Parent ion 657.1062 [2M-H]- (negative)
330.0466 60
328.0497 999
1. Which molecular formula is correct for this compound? C16H12ClN3O3
2. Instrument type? Bruker timsTOF Pro 2
3. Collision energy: 20 eV
4. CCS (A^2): 256.2
